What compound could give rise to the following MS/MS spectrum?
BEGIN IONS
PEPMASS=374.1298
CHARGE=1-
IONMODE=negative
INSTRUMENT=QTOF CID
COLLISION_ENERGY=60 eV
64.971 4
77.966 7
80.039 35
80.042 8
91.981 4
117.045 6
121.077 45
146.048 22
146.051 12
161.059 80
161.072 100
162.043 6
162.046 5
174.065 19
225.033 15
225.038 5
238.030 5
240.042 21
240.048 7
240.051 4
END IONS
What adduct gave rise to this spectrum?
[M-H]-
Best-fit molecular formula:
C17H21N5O3S
Top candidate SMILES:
Cn1c(=O)n(C)c2cc(S(=O)(=O)NCC3CCc4nccn4C3)ccc21
